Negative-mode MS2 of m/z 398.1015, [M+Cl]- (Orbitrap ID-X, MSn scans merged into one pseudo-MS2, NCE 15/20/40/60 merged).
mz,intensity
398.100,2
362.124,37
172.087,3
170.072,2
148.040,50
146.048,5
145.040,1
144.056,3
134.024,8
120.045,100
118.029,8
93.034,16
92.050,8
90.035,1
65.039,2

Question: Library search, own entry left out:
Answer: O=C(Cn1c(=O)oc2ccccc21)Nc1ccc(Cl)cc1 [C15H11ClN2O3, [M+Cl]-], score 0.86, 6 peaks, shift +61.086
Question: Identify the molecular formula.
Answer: C19H17N5O3
Question: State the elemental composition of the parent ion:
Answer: C19H17ClN5O3-
Question: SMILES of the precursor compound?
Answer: Cn1nc(-c2cccnc2)cc1CNC(=O)Cn1c(=O)oc2ccccc21
